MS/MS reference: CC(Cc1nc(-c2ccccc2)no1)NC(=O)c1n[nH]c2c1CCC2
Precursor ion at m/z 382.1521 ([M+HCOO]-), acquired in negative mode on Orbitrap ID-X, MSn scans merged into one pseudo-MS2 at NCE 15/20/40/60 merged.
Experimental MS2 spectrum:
Strong, >30%: 150.067 [C7H8N3O-] / 41.998 [CNO-]
Medium, 5-30%: 107.062 [C6H7N2-] / 52.019 [C3H2N-] / 44.998
Weak, <5%: 336.146 [C18H18N5O2-] / 105.046 [C6H5N2-]
